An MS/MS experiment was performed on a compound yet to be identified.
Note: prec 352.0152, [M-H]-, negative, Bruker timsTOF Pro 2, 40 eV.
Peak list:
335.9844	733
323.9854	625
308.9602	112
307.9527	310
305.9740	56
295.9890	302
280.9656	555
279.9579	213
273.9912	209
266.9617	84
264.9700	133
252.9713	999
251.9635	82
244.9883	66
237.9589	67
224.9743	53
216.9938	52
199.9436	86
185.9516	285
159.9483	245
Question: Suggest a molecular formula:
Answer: C16H13Cl2NO4
Question: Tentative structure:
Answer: c1c(C(=O)Nc2ccc3c(c2)OCCO3)cc(Cl)c(OC)c1Cl
